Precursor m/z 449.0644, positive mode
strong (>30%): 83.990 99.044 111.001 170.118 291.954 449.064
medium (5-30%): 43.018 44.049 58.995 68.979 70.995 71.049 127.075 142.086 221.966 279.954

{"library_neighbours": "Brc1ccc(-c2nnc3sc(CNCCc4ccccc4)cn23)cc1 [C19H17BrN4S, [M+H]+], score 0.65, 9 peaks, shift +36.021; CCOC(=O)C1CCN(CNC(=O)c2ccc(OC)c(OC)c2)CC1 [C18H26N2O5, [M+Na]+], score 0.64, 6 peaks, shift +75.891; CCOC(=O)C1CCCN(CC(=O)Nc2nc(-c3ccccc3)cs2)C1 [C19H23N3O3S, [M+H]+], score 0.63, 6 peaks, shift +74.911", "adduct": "[M+H]+", "formula": "C19H21BrN4O2S", "precursor_ion": "C19H22BrN4O2S+", "smiles": "CCOC(=O)C1CCCN(Cc2cn3c(-c4ccc(Br)cc4)nnc3s2)C1", "instrument": "Orbitrap ID-X, MSn scans merged into one pseudo-MS2", "collision_energy": "stepped or merged NCE 20/40/45/60"}
